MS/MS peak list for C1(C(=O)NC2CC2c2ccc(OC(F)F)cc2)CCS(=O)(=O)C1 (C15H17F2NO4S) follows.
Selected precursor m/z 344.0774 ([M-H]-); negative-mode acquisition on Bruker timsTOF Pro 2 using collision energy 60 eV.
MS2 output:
63.9631 (999)
64.9707 (158)
90.9863 (696)
118.0407 (27)
144.0447 (50)
146.0610 (38)
148.0764 (36)
181.0442 (26)
252.0813 (30)
Collision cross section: 183.8
